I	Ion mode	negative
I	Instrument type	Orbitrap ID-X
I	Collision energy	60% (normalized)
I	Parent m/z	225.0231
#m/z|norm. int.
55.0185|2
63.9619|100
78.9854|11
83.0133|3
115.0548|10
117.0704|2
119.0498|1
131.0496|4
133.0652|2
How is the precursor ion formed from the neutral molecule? [M-H]-
Which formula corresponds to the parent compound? C10H10O4S
Compound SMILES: O=C(O)CC1CS(=O)(=O)c2ccccc21
